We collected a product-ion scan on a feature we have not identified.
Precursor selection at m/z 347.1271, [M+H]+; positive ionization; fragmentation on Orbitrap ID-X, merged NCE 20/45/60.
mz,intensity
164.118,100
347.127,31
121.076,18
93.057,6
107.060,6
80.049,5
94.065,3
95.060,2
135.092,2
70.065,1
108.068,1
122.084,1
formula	C17H19ClN4O2
smiles	COc1cc(NC(=O)N2CCN(c3ccncc3)CC2)ccc1Cl
